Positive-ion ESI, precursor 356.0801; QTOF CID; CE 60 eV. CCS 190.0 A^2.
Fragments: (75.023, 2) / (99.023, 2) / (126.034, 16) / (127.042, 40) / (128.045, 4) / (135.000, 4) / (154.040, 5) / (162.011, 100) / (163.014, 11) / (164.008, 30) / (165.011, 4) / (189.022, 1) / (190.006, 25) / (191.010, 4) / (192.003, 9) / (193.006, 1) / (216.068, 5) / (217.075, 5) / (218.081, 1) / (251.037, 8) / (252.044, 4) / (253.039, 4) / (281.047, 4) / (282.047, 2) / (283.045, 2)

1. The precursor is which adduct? [M+H]+
2. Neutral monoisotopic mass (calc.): 355.0724
3. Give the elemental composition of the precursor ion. C18H15ClN3O3+
4. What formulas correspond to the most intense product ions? 251.037 C15H8ClN2+, 190.006 C10H5ClNO+, 162.011 C9H5ClN+, 127.042 C9H5N+, 126.034 C9H4N+
5. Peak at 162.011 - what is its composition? C9H5ClN+
6. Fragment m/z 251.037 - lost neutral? C3H7NO3
7. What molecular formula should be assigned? C18H14ClN3O3
8. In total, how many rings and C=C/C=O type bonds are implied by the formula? 13
9. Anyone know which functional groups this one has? amide; benzene ring; pyridine; aryl chloride
10. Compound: N-[4-(carbamoylmethoxy)phenyl]-6-chloroquinoline-8-carboxamide
11. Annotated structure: NC(=O)COc1ccc(NC(=O)c2cc(Cl)cc3cccnc23)cc1
